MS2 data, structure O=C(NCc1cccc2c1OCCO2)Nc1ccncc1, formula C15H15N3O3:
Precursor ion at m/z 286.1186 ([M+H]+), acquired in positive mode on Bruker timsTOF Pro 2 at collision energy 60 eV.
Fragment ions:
[77.0393,3] [C6H5+]
[78.0344,18] [C5H4N+]
[95.0609,100] [C5H7N2+]
[121.0401,9] [C6H5N2O+]
